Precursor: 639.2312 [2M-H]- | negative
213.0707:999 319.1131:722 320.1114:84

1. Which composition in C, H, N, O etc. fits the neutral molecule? C16H20N2O3S
2. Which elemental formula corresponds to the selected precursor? C32H39N4O6S2-
3. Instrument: Bruker timsTOF Pro 2
4. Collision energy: 20 eV
5. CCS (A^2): 248.7
